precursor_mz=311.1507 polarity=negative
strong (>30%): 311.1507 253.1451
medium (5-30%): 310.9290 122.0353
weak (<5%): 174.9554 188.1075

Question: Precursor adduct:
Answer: [M-H]-
Question: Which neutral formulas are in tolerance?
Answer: C13H25FO7 (-1.5 ppm), C17H20N4O2 (-2.1 ppm), C10H25FN6S2 (+4.4 ppm); 16 CHNOPSFCl formulas within 5 ppm
Question: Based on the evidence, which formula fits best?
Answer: C17H20N4O2
Question: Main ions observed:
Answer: 253.1451 C15H17N4-, 188.1075 C12H14NO-, 122.0353 C5H4N3O-
Question: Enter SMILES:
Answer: CC(C)Cn1ccc2c(OCC(=O)Nc3ccn[nH]3)cccc21
Question: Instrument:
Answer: Orbitrap ID-X
Question: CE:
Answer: 20% (normalized)
